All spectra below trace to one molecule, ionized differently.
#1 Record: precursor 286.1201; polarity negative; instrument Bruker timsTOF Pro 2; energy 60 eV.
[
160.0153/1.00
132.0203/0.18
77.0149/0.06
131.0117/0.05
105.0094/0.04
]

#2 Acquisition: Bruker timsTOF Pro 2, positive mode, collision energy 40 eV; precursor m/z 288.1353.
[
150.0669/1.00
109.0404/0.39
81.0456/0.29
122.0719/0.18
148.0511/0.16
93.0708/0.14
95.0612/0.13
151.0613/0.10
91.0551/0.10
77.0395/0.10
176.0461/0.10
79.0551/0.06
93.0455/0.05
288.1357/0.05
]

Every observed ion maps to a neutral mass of 287.1274 from 286.1201 as [M-H]-; 287.1280 from 288.1353 as [M+H]+.
Suggest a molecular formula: C15H17N3O3
Fragment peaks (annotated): from the [M-H]- precursor, 160.0153 C7H2N3O2-, 132.0203 C6H2N3O-
Assigned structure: Cc1noc2ncc(NC(=O)CC3CC4CCC3O4)cc12
Title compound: N-{3-methyl-[1,2]oxazolo[5,4-b]pyridin-5-yl}-2-{7-oxabicyclo[2.2.1]heptan-2-yl}acetamide
